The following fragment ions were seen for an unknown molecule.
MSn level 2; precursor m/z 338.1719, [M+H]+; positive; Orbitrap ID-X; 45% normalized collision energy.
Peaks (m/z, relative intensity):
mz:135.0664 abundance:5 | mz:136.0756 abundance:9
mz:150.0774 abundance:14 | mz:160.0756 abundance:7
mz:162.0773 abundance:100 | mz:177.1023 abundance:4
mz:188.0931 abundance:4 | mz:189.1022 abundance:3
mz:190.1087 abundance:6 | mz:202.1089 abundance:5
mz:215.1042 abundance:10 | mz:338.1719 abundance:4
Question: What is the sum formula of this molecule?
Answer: C17H19N7O
Question: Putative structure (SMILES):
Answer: Cc1nnc2ccc(N3CC(Cn4nc5c(cc4=O)CCC5)C3)nn12
